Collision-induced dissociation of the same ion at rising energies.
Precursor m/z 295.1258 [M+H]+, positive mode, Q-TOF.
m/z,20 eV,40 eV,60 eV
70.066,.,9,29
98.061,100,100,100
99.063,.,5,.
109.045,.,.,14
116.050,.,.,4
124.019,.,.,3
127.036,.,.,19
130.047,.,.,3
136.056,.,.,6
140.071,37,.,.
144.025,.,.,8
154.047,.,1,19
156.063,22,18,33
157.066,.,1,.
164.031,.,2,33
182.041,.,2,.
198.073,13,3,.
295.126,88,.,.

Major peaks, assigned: 198.073 C10H10F2NO+, 164.031 C9H4F2N+, 156.063 C8H8F2N+, 154.047 C8H6F2N+, 140.071 C7H10NO2+, 127.036 C7H5F2+, 98.061 C5H8NO+, 70.066 C4H8N+
Elemental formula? C15H16F2N2O2
Compound: 6-[2-(4,6-difluoro-2,3-dihydro-1H-indol-1-yl)-2-oxoethyl]piperidin-2-one
Structural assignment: O=C1CCCC(CC(=O)N2CCc3c(F)cc(F)cc32)N1
